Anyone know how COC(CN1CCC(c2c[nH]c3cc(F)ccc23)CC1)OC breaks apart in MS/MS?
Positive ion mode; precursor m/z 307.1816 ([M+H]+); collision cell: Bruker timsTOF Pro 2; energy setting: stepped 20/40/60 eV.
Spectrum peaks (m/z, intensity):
82.066 20
88.076 187
114.092 81
133.046 97
140.108 21
146.053 22
148.057 50
160.057 144
172.057 26
173.064 22
188.088 52
275.157 999
307.182 109
